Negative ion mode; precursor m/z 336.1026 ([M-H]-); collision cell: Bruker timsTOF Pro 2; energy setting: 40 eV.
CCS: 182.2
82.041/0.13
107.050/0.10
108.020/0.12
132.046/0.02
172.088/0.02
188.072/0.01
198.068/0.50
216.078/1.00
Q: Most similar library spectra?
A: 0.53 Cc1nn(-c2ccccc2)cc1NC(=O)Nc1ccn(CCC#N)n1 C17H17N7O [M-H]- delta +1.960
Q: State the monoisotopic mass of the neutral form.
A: 337.1096
Q: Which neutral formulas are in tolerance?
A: C13H13F2N7O2 (0.0 ppm), C15H19N3O4S (+0.7 ppm), C8H22ClFN5O4P (+5.0 ppm); 67 CHNOPSFCl formulas within 10 ppm
Q: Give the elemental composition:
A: C15H19N3O4S
Q: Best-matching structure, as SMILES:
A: S(=O)(=O)(CC)CCn1ccc(NC(=O)c2ccc(C)cc2O)n1
